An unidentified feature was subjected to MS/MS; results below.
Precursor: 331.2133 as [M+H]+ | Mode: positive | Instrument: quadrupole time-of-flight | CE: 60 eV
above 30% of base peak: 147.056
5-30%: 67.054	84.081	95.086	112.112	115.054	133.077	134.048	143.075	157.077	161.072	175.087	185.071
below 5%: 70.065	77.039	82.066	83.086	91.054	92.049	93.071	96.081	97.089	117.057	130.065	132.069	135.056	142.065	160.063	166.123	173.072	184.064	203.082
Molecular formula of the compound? C18H26N4O2
Structural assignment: C(CC(=O)N1CCCC(C)C1CN)Cc1ccc2[nH]c(=O)[nH]c2c1
